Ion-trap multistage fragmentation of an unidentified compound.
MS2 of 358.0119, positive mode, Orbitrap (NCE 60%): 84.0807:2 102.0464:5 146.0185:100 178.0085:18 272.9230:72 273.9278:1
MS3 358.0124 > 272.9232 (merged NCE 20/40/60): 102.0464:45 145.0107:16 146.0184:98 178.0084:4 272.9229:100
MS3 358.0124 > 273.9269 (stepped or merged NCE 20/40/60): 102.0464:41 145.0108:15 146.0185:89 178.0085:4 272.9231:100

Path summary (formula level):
C14H17INS+ -(C5H11N)-> C9H6IS+
1. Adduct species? [M+H]+
2. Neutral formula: C14H16INS
3. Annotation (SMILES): Ic1ccc2scc(CN3CCCCC3)c2c1
